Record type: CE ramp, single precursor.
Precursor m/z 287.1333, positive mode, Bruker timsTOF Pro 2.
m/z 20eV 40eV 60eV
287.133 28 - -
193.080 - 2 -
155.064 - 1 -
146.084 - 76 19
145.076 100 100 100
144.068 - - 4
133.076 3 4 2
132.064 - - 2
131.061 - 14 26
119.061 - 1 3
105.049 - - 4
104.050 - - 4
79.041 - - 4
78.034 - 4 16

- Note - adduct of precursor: [M+H]+
- Key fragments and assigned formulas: 146.084 C9H10N2+; 145.076 C9H9N2+; 131.061 C8H7N2+
- So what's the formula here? C15H18N4S
- Translate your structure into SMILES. CCCc1cnc(NCc2c(C)nc3ccccn23)s1
